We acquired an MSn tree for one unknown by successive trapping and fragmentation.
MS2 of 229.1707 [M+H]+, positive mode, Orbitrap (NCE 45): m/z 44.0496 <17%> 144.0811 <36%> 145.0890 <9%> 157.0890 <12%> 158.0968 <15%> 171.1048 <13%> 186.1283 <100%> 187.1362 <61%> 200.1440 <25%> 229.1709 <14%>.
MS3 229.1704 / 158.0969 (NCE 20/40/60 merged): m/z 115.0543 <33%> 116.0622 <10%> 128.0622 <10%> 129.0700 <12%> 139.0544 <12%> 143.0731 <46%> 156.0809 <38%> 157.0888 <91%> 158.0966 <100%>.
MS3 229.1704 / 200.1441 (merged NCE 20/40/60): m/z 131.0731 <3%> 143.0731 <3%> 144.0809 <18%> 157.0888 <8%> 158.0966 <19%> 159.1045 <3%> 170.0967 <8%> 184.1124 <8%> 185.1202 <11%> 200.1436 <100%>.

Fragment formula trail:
C15H21N2+, minus C4H9N gives C11H12N+
C15H21N2+, minus CH3N gives C14H18N+
Q: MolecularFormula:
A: C15H20N2
Q: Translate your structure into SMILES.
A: c1cc2c3c(c1)C1CCCC1CN3CCNC2
Q: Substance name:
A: Vabicaserin
